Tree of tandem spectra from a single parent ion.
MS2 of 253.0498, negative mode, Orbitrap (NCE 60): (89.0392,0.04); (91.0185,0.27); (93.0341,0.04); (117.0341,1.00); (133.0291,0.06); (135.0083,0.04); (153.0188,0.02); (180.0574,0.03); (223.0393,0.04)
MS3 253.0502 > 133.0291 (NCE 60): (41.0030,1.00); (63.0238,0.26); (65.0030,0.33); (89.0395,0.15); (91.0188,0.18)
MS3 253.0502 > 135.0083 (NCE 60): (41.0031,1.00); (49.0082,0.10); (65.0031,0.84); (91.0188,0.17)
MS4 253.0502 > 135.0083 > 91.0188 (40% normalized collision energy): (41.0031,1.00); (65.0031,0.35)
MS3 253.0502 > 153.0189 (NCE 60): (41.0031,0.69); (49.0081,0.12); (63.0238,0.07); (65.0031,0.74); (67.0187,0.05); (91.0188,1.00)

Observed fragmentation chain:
C15H9O4- -(C7H4O2)-> C8H5O2-
- Anyone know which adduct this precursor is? [M-H]-
- Elemental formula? C15H10O4
- Molecule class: Flavones
- NP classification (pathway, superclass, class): Shikimates and Phenylpropanoids > Flavonoids > Flavones
- Proposed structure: O=c1cc(-c2ccc(O)cc2)oc2cc(O)ccc12
- Exam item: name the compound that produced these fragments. 7,4'-Dihydroxyflavone
